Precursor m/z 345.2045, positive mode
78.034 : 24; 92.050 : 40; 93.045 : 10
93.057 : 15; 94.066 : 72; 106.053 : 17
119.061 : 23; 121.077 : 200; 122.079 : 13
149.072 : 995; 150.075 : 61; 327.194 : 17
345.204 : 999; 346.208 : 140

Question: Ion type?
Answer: [M+H]+
Question: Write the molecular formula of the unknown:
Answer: C17H24N6O2
Question: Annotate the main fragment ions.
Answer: 149.072 C8H9N2O+; 121.077 C7H9N2+; 94.066 C6H8N+; 92.050 C6H6N+
Question: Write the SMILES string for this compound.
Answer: CN(C)c1ccncc1C(=O)NCC1CC(c2nncn2C)CC1O
Question: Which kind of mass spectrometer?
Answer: Bruker timsTOF Pro 2
Question: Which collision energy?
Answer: stepped 20/40/60 eV
Question: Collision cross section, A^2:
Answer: 177.3
